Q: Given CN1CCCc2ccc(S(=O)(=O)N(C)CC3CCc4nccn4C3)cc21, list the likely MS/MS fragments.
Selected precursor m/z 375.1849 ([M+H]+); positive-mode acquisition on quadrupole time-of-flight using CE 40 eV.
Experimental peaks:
375.186 100
121.076 77
122.084 45
82.053 37
146.097 34
150.103 17
164.119 16
136.100 15
Collision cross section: 190.8
